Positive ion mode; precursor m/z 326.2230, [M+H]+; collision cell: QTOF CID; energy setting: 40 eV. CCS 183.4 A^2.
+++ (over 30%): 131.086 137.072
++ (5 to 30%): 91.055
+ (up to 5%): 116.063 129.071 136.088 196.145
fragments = 137.072 C7H9N2O+, 131.086 C10H11+, 91.055 C7H7+
formula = C20H27N3O
rdbe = 9
smiles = O=C(c1cc(CCC)n[nH]1)N(CCC)C1CCc2ccccc2C1
